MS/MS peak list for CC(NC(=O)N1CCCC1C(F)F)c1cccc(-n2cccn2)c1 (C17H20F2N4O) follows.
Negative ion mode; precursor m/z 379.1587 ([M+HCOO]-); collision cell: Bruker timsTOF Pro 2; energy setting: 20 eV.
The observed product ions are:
mass=100.0582; ab=6.4 / mass=212.0779; ab=12.2 / mass=212.0821; ab=38.5 / mass=313.1474; ab=100.0 / mass=344.1095; ab=5.2
